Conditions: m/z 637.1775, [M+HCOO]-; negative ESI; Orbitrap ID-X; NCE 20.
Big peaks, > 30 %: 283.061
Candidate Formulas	C19H34FN4O14P (0.0 ppm), C28H32O14 (+0.2 ppm), C28H31F2N2O8P (+1.2 ppm), C28H34FN2O7PS (-2.6 ppm); 414 CHNOPSFCl formulas within 5 ppm
Formula	C28H32O14
Class	Phenylpropanoids and polyketides > Flavonoids
Np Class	Shikimates and Phenylpropanoids > Flavonoids
Smiles	COc1ccc(-c2cc(=O)c3c(O)cc(OC4OC(COC5OC(C)C(O)C(O)C5O)C(O)C(O)C4O)cc3o2)cc1
Name	Linarin
Reported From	Buddleja officinalis, Cirsium japonicum, Chrysanthemum x morifolium, among others
